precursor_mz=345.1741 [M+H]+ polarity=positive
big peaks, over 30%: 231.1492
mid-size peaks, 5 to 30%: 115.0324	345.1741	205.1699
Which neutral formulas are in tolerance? C18H24N4OS (-0.8 ppm), C10H28N6O3S2 (+1.1 ppm), C15H30F2O2S2 (+3.8 ppm); 26 CHNOPSFCl formulas within 5 ppm
So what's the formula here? C18H24N4OS
What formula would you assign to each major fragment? 231.1492 C14H19N2O+; 205.1699 C13H21N2+; 115.0324 C4H7N2S+
Compound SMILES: Cc1cnc(NC(=O)NC2CCN(CCc3ccccc3)CC2)s1
Which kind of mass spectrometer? Orbitrap ID-X
Collision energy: NCE 15%
